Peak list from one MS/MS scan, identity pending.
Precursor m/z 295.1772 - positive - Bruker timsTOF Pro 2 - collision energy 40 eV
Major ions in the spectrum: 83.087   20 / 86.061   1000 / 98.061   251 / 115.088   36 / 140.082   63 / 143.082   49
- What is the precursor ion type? [M+H]+
- What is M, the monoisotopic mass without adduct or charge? 294.1692
- Elemental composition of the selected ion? C14H23N4O3+
- Label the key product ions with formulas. 140.082 C6H10N3O+, 98.061 C5H8NO+, 86.061 C4H8NO+
- Note: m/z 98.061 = C5H8NO+
- Precursor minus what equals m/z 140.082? C8H13NO2
- State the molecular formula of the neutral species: C14H22N4O3
- Total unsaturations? 6
- Structural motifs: amide; tertiary amine; morpholine
- SMILES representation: NC(=O)C1COCCN1Cc1noc(C2CCCCC2)n1
